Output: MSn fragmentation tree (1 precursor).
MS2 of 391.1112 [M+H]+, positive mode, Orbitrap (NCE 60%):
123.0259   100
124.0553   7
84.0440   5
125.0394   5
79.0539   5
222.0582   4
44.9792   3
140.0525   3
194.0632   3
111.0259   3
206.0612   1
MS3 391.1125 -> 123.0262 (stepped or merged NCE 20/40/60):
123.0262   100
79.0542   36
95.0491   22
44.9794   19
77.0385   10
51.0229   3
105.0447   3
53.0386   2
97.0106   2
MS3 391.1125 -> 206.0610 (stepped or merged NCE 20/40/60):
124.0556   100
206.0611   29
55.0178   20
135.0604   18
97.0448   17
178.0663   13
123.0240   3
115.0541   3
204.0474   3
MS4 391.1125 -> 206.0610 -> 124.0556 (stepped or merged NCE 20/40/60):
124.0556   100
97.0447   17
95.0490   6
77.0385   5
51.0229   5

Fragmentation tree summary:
C19H20FN2O4S+ -(C12H13FN2O4)-> C7H7S+
C19H20FN2O4S+ -(C8H11NO2S)-> C11H9FNO2+ -(C4H2O2)-> C7H7FN+
{"formula": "C19H19FN2O4S", "smiles": "O=C(CCC(=O)N1CCc2sccc2C1)NC(C(=O)O)c1ccccc1F"}
